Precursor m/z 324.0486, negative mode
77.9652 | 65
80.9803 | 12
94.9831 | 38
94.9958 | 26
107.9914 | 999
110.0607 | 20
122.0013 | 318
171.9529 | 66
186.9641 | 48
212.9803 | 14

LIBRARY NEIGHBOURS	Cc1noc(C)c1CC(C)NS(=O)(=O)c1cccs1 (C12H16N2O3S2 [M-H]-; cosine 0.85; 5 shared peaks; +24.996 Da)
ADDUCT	[M-H]-
NEUTRAL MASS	325.0555
CANDIDATE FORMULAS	C13H15N3O3S2 (+1.2 ppm), C15H14Cl2FN3 (+3.1 ppm), C11H20NO4PS2 (-3.9 ppm), C9H16Cl2F3N3O2 (-4.0 ppm), C14H16NO4PS (+6.5 ppm); 82 CHNOPSFCl formulas within 10 ppm
FORMULA	C13H15N3O3S2
PRECURSOR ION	C13H14N3O3S2-
FRAGMENTS	171.9529 C5H2NO2S2-, 107.9914 C5H2NS-, 77.9652 NO2S-
SMILES	Cc1noc(C)c1CC(C)NS(=O)(=O)c1ccc(C#N)s1
NAME	5-cyano-N-[1-(3,5-dimethyl-1,2-oxazol-4-yl)propan-2-yl]thiophene-2-sulfonamide
INSTRUMENT	Bruker timsTOF Pro 2
COLLISION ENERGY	40 eV
CCS	167.6
